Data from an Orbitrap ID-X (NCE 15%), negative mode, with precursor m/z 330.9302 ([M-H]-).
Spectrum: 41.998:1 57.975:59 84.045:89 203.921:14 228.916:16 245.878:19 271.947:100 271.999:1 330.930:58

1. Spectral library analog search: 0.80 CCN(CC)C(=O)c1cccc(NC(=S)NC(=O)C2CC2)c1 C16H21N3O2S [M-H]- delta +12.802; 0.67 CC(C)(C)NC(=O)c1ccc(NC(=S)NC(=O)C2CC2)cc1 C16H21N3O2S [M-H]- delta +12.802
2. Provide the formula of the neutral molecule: C11H10BrClN2OS
3. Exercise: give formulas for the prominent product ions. 245.878 C7H2BrClNS-, 203.921 C6H4BrClN-, 84.045 C4H6NO-, 57.975 CNS-
4. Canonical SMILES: O=C(NC(=S)Nc1ccc(Br)c(Cl)c1)C1CC1
